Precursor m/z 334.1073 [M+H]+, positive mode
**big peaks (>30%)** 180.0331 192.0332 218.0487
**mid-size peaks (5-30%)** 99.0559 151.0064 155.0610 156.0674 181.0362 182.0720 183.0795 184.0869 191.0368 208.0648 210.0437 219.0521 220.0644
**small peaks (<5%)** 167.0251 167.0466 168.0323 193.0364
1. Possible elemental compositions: C15H16ClN5O2 (+2.3 ppm), C10H21F2N3O3S2 (+2.4 ppm), C8H18F2N5O5P (-4.0 ppm), C12H19F4NO3S (-6.5 ppm); 74 CHNOPSFCl formulas within 10 ppm
2. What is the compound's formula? C15H16ClN5O2
3. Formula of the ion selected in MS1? C15H17ClN5O2+
4. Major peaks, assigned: 218.0487 C11H9ClN3+; 192.0332 C9H7ClN3+; 191.0368 C10H8ClN2+; 180.0331 C8H7ClN3+; 99.0559 C4H7N2O+
5. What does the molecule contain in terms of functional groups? alcohol; nitrile; pyridine; pyrrolidine; pyrazole; aryl chloride
6. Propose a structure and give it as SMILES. Cc1nc(N2CC(O)C(Oc3cnn(C)c3)C2)c(Cl)cc1C#N
7. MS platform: Bruker timsTOF Pro 2
8. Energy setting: 40 eV
9. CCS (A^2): 181.8
